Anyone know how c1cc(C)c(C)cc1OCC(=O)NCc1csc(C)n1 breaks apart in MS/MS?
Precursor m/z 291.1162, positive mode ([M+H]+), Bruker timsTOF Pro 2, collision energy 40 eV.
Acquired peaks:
mz,intensity
70.996,19
91.055,3
105.071,16
107.086,3
112.022,100
127.033,8
135.081,6
159.082,3
